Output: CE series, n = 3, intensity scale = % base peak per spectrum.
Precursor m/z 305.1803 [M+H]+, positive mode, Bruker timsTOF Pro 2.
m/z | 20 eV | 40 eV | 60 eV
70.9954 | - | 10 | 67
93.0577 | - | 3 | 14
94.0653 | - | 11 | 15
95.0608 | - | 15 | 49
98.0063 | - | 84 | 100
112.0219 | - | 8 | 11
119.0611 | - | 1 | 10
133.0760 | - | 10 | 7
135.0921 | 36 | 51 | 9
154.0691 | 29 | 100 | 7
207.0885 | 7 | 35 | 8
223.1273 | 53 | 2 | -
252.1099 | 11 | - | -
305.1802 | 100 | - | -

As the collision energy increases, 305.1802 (C16H25N4S+) gives way to 98.0063 (C4H4NS+) as the dominant ion.
1. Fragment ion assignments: 223.1273 C12H19N2S+, 154.0691 C8H12NS+, 135.0921 C8H11N2+, 119.0611 C7H7N2+, 98.0063 C4H4NS+, 95.0608 C5H7N2+, 94.0653 C6H8N+, 93.0577 C6H7N+
2. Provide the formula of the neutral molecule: C16H24N4S
3. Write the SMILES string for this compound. Cn1cc(C2CCCN2Cc2csc(C(C)(C)C)n2)cn1
